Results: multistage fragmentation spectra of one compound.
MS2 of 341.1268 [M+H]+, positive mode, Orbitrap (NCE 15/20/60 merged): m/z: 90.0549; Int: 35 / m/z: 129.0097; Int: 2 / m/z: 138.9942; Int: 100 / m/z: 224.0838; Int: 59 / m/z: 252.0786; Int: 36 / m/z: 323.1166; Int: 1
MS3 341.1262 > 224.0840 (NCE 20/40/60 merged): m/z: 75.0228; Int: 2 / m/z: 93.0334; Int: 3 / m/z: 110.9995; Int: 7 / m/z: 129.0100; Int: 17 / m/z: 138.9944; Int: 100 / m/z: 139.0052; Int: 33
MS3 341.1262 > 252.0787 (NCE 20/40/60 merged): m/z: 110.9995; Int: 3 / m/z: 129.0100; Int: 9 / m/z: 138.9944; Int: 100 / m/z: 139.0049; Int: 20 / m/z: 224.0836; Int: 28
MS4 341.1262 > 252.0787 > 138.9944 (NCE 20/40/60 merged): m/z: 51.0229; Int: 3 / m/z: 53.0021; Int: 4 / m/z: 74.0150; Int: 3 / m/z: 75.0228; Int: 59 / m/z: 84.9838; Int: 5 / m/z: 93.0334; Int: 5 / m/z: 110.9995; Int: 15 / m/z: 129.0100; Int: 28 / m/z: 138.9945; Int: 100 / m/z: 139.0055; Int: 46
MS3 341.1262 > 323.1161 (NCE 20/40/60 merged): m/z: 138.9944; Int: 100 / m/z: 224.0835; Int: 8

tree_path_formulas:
C16H22ClN2O4+ -(C4H7NO3)-> C12H15ClNO+
C16H22ClN2O4+ -(C3H7NO2)-> C13H15ClNO2+ -(C6H11NO)-> C7H4ClO+
C16H22ClN2O4+ -(H2O)-> C16H20ClN2O3+
Q: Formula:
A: C16H21ClN2O4
Q: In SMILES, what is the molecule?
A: CC(C)CC(NC(=O)c1ccc(Cl)cc1)C(=O)NCCC(=O)O
